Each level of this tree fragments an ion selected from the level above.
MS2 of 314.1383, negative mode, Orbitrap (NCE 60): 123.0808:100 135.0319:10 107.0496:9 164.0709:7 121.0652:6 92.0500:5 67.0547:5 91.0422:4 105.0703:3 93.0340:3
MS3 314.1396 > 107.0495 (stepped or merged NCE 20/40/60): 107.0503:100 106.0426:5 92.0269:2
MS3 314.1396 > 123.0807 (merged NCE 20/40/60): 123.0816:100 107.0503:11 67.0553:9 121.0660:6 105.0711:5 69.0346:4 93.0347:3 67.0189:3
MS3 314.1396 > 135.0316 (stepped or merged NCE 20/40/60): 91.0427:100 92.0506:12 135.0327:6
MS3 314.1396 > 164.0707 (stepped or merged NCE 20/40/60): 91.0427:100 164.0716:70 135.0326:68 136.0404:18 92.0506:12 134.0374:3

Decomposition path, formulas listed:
C18H20NO4- -(C11H13NO3)-> C7H7O-
C18H20NO4- -(C10H9NO3)-> C8H11O-
C18H20NO4- -(C11H15O2)-> C7H5NO2-
C18H20NO4- -(C9H10O2)-> C9H10NO2-
Adduct	[M-H]-
Formula	C18H21NO4
Smiles	CCOC(=O)c1ccc(NC(=O)CCc2ccc(CC)o2)cc1
